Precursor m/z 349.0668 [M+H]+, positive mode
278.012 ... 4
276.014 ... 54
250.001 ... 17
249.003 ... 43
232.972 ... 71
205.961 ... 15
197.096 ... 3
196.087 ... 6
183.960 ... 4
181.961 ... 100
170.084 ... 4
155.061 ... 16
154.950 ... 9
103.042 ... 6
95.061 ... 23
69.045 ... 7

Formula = C15H17BrN4O
Precursor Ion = C15H18BrN4O+
Fragments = 276.014 C12H11BrN3+, 232.972 C10H6BrN2+, 95.061 C5H7N2+
Smiles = CCNC(=O)C(C)Nc1ccnc(-c2ccc(Br)cc2)n1
Instrument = Bruker timsTOF Pro 2
Collision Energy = 60 eV
Ccs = 180.6
